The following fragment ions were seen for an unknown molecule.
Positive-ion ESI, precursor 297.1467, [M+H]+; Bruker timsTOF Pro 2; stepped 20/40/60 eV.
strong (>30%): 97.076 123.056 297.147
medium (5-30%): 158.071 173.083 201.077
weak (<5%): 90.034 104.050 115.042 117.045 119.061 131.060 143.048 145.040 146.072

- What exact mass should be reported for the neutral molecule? 296.1386
- Which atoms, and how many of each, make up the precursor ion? C15H17N6O+
- List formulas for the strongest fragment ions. 201.077 C10H9N4O+, 173.083 C9H9N4+, 158.071 C9H8N3+, 146.072 C8H8N3+, 123.056 C6H7N2O+, 97.076 C5H9N2+, 90.034 C6H4N+
- m/z 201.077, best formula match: C10H9N4O+
- Fragment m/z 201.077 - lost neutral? C5H8N2
- what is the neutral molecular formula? C15H16N6O
- Unsaturation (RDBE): 11
- Functional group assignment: amide; benzene ring; pyrazole
- Structure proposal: Cc1cc(C(=O)Nc2cccc(-c3ncn(C)n3)c2)n(C)n1
- State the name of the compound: 1,3-dimethyl-N-[3-(1-methyl-1H-1,2,4-triazol-3-yl)phenyl]-1H-pyrazole-5-carboxamide
